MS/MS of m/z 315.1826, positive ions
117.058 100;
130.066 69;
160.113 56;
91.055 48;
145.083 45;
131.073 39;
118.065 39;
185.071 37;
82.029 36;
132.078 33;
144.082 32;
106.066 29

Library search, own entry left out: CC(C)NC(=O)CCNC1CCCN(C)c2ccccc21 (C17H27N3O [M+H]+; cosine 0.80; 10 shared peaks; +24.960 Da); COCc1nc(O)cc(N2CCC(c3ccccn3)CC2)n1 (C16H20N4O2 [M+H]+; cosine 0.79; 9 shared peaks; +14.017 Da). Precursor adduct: [M+H]+. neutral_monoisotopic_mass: 314.1743. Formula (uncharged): C17H22N4O2. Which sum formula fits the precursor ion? C17H23N4O2+. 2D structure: Cc1ccc(Nc2cc(=O)n(C)c(=O)n2C)cc1N1CCCC1. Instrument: Bruker timsTOF Pro 2. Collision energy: 60 eV. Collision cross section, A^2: 183.2.
